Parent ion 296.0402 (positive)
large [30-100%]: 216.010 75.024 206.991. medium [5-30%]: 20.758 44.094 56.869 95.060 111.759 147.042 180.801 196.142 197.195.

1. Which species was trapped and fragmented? [M+H]+
2. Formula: C10H11F2NO5S
3. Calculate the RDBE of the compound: 5
4. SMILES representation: O=C(O)CCNS(=O)(=O)c1ccccc1OC(F)F
5. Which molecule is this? 3-[2-(difluoromethoxy)benzenesulfonamido]propanoic acid
6. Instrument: Bruker timsTOF Pro 2
7. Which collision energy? 20/40/60 eV combined
8. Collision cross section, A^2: 216.3
